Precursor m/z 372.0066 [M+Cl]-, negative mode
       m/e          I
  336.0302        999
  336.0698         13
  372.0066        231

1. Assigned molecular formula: C15H13Cl2N3O2
2. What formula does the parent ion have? C15H13Cl3N3O2-
3. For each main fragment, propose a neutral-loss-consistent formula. 336.0302 C15H12Cl2N3O2-
4. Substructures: amide; benzene ring; pyridine; aryl chloride
5. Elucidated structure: O=C(NCCNC(=O)c1ccc(Cl)c(Cl)c1)c1ccncc1
6. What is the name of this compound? N-{2-[(3,4-dichlorobenzoyl)amino]ethyl}isonicotinamide
7. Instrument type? Orbitrap ID-X
8. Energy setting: NCE 15%
